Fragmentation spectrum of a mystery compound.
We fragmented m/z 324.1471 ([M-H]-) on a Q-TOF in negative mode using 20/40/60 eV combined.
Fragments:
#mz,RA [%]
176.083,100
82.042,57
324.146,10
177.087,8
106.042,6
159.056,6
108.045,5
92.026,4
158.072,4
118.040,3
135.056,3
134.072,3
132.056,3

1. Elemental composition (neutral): C17H19N5O2
2. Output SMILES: Cc1ccc(Cn2nccc2NC(=O)NC(C)c2ccccn2)o1
